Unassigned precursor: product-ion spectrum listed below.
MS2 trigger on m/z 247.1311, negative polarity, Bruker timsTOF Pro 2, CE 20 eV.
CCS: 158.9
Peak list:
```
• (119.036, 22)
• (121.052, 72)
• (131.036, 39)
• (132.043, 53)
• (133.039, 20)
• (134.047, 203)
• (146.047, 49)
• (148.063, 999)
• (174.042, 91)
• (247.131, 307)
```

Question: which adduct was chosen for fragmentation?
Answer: [M-H]-
Question: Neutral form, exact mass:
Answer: 248.1386
Question: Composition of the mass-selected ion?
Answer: C11H15N6O-
Question: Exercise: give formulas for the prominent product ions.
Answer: 174.042 C7H4N5O-, 148.063 C6H6N5-, 146.047 C6H4N5-, 134.047 C5H4N5-, 121.052 C5H5N4-
Question: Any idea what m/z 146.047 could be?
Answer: C6H4N5-
Question: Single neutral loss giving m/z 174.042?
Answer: C4H11N
Question: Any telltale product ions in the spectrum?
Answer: 134.047 = deprotonated adenine
Question: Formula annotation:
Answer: C11H16N6O
Question: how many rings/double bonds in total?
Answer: 7
Question: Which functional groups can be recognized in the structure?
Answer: amide; imidazole; pyrimidine
Question: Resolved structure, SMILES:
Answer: CCC(C)NC(=O)Cn1cnc2c(N)ncnc21
